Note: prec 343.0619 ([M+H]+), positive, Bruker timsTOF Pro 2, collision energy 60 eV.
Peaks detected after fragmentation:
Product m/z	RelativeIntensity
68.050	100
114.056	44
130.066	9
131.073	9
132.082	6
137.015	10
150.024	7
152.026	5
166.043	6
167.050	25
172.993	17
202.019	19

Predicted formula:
C15H16Cl2N2O3
Molecular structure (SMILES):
C1CC(C(=O)N2CCc3ccc(Cl)c(Cl)c3C2)NC1C(=O)O
